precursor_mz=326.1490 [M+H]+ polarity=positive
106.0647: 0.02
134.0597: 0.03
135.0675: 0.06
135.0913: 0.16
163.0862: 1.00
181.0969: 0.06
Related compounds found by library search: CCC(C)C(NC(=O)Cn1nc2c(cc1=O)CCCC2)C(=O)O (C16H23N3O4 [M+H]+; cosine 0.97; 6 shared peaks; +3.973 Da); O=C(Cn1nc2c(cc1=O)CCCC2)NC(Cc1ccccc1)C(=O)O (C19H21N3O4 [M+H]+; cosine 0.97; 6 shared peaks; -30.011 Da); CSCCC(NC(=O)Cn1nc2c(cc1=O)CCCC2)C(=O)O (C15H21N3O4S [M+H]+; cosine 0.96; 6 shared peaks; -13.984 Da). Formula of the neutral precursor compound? C18H19N3O3. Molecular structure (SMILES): CC(=O)c1ccc(NC(=O)Cn2nc3c(cc2=O)CCCC3)cc1. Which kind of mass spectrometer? Orbitrap ID-X. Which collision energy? NCE 60%.
